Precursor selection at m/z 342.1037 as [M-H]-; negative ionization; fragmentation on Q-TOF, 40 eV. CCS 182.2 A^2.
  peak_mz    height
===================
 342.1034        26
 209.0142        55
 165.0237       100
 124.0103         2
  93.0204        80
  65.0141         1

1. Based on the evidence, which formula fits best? C16H17N5O2S
2. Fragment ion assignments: 209.0142 C7H5N4O2S-, 165.0237 C6H5N4S-
3. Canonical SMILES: Cc1cccc(CCCOC(=O)c2sc(-c3nnc[nH]3)nc2C)n1
4. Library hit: 3-(6-methylpyridin-2-yl)propyl 4-methyl-2-(4H-1,2,4-triazol-3-yl)-1,3-thiazole-5-carboxylate
